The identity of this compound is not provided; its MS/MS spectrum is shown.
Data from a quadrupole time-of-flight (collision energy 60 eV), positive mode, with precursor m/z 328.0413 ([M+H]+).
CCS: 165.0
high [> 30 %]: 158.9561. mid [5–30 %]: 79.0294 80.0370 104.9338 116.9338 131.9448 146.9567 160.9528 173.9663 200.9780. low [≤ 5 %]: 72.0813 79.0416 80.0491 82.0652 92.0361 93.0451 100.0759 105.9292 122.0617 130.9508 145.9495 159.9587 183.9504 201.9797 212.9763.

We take [M+H]+, so the intact neutral weighs 328.0413 - 1.0073 = 327.0340 Da.
Elemental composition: C11H14BrN5O2, +2.9 ppm, RDBE 7.
The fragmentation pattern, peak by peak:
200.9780 C5H6BrN4+, loss of C6H9NO2
158.9561 C4H4BrN2+, loss of C7H11N3O2
146.9567 C3H4BrN2+, loss of C8H11N3O2
82.0652 C5H8N+, loss of C6H7BrN4O2
80.0370 C4H4N2+, loss of C7H11BrN3O2
79.0294 C4H3N2+, loss of C7H12BrN3O2
72.0813 C4H10N+, loss of C7H5BrN4O2
Formula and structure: C11H14BrN5O2; n1oc(C2CNCC(C)O2)nc1Cn1cc(Br)cn1
